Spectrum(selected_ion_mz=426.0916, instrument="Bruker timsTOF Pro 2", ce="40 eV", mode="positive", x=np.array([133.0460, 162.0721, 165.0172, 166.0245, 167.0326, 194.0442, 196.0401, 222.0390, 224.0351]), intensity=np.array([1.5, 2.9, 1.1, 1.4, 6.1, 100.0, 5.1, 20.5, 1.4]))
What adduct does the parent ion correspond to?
[M+H]+
What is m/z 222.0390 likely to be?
C11H9FNOS+
Deduce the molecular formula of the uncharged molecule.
C21H16FN3O4S
Which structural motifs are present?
amide, imide, benzene ring, thiazole, aryl fluoride
Resolved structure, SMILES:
Cc1sc(=O)n(CC(=O)Nc2ccc3c(c2)C(=O)N(C)C3=O)c1-c1ccc(F)cc1
